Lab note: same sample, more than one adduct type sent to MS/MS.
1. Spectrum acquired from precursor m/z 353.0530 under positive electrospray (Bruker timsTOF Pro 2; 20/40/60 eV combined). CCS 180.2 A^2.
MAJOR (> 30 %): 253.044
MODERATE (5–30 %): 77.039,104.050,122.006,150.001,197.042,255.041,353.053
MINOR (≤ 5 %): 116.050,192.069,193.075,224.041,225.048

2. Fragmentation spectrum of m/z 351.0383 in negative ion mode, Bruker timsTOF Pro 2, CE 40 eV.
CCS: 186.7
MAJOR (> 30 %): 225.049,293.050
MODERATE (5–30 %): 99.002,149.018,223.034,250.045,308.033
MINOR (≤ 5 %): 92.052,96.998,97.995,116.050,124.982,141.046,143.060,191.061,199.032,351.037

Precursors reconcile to 352.0457 from 353.0530 as [M+H]+; 352.0456 from 351.0383 as [M-H]-.
formula: C17H12N4OS2
fragments: from the [M+H]+ precursor, 253.044 C14H9N2OS+, 77.039 C6H5+
smiles: c1(-c2cccs2)nn(-c2ccccc2)cc1C(=O)Nc1nccs1
